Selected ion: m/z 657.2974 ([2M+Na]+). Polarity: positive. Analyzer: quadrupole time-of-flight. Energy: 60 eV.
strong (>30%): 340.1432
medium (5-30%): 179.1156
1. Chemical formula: C17H20FN3O2
2. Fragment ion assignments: 340.1432 C17H20FN3NaO2+; 179.1156 C8H16N2NaO+
3. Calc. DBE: 9
4. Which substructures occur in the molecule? amide, lactam, benzene ring, indole, aryl fluoride
5. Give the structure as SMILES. CCCN1CCCN(C(=O)c2cc3c(F)cccc3[nH]2)CC1=O
